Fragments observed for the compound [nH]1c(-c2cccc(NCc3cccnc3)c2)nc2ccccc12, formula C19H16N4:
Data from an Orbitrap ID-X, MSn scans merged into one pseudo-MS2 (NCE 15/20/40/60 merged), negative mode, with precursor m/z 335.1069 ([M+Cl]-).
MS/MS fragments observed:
strong (>30%): 180.0695 207.0800 299.1300
medium (5-30%): 206.0725
weak (<5%): 90.0349 141.0459
